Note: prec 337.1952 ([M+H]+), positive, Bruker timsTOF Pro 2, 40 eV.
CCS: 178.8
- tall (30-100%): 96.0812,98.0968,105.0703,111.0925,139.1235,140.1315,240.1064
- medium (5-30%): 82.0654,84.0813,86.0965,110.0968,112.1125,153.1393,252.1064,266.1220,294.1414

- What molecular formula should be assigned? C18H28N2O2S
- Structure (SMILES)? Cc1ccc(C)c(S(=O)(=O)CCN2CCCN(C3CC3)CC2)c1
